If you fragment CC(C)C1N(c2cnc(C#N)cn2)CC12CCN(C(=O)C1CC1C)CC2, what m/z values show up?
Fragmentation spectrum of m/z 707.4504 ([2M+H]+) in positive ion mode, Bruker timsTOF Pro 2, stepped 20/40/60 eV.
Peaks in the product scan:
strong at m/z 354.2298 [C20H28N5O+].
medium at m/z 81.0721 / 83.0505 [C5H7O+] / 272.1869 [C15H22N5+].
CCS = 208.7
